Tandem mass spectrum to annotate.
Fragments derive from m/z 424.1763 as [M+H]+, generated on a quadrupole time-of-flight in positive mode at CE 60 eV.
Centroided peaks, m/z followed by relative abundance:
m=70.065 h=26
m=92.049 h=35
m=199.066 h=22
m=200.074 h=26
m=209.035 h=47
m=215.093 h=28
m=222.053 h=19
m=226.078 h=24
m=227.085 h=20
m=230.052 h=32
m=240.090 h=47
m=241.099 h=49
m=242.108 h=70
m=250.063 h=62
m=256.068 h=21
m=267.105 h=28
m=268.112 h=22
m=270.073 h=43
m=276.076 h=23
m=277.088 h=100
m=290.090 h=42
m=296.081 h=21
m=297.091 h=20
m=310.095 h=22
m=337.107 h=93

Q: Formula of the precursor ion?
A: C20H22F4N5O+
Q: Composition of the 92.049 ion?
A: C6H6N+
Q: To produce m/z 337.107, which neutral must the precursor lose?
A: C4H9NO
Q: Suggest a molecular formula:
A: C20H21F4N5O
Q: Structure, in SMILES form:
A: Cc1cc(N2CCN(CCO)CC2)n2nc(C(F)(F)F)c(-c3ccc(F)cc3)c2n1
